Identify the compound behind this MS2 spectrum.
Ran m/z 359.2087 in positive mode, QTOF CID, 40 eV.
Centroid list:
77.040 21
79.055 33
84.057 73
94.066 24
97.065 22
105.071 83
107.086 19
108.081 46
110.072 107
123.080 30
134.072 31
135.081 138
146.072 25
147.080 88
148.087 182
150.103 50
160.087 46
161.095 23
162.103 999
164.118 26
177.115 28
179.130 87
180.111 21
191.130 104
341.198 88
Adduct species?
[M+H]+
Neutral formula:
C19H26N4O3
Deduced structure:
Cc1cc(C)cc(OCC(=O)NCC2CC(c3nncn3C)CC2O)c1
